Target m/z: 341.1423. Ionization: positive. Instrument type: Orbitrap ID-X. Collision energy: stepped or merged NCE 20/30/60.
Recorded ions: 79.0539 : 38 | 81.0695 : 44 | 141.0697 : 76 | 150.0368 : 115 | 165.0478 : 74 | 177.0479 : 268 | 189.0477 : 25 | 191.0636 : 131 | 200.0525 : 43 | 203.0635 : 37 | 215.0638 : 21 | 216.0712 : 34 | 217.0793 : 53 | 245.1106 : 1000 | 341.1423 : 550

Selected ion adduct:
[M+H]+
Molecular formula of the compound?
C18H20N4OS
Inferred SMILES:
Cc1ccc2nc(N3CCC(COc4cnccn4)CC3)sc2c1
